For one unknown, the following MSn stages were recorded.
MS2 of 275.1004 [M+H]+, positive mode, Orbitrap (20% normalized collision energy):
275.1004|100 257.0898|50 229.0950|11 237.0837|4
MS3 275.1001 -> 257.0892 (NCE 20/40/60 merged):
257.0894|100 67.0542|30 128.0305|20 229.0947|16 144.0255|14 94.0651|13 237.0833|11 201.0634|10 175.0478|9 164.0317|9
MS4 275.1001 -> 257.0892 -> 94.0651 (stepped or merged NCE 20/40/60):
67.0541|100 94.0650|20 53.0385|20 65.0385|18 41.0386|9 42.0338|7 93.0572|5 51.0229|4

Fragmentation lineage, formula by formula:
C12H14F3N2O2+ -(H2O)-> C12H12F3N2O+ -(C6H4F3NO)-> C6H8N+
1. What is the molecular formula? C12H13F3N2O2
2. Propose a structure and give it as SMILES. O=C(O)C1CCCN(c2ncccc2C(F)(F)F)C1
